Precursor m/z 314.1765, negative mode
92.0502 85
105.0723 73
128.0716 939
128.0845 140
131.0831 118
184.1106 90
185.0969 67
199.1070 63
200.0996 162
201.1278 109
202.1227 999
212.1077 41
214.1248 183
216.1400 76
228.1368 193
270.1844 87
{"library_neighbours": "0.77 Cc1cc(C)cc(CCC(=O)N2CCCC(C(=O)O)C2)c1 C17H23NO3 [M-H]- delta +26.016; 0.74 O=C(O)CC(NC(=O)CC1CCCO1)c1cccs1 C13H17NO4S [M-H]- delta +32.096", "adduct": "[M-H]-", "neutral_mass": "315.1834", "candidate_formulas": "C10H27FN5O3P (+0.7 ppm), C19H25NO3 (+1.1 ppm), C9H23F2N7O3 (+2.3 ppm), C13H27F2NO5 (-6.2 ppm), C16H29NO3S (-9.6 ppm); 18 CHNOPSFCl formulas within 10 ppm", "formula": "C19H25NO3", "fragments": "228.1368 C15H18NO-; 214.1248 C14H16NO-; 202.1227 C13H16NO-; 201.1278 C14H17O-; 128.0716 C6H10NO2-", "groups": "carboxylic acid; amide; benzene ring; piperidine", "smiles": "c1ccccc1C1CCC(C(=O)N2CCCC(C(=O)O)C2)CC1", "instrument": "Bruker timsTOF Pro 2", "collision_energy": "60 eV", "ccs": "186.6"}
